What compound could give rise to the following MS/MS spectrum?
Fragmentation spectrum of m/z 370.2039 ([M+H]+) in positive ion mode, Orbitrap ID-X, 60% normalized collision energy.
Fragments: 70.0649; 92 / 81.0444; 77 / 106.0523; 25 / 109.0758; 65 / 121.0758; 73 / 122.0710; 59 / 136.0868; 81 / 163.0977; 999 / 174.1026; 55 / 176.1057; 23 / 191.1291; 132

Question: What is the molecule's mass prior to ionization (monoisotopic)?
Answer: 369.1965
Question: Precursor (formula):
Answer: C20H25FN5O+
Question: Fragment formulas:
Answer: 191.1291 C10H15N4+, 163.0977 C8H11N4+, 70.0649 C4H8N+
Question: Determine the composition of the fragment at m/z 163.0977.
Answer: C8H11N4+
Question: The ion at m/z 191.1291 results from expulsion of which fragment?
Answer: C10H10FNO
Question: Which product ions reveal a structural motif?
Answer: 70.0649 = pyrrolinium (proline/pyrrolidine immonium)
Question: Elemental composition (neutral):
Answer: C20H24FN5O
Question: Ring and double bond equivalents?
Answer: 11
Question: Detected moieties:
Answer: amide; primary amine; benzene ring; pyrrolidine; pyrimidine; aryl fluoride
Question: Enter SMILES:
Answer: Cc1nc(C(=O)N2CCCc3cc(F)ccc32)nc(N2CCC(N)C2)c1C
